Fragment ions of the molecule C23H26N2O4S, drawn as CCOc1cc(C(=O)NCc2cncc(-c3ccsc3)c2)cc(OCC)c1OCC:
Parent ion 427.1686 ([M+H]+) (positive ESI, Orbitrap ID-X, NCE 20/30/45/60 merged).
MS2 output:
# S, above 30% of base peak
427.168 [C23H27N2O4S+]
# M, 5-30%
109.044	153.018	174.037 [C10H8NS+]	181.049	209.081 [C11H13O4+]	234.093	237.112 [C13H17O4+]	383.106 [C20H19N2O4S+]
# W, below 5%
173.029 [C10H7NS+]	175.044	189.048 [C10H9N2S+]	191.065 [C10H11N2S+]	193.049	217.043 [C11H9N2OS+]	326.072	355.074	365.095 [C20H17N2O3S+]	369.090 [C19H17N2O4S+]
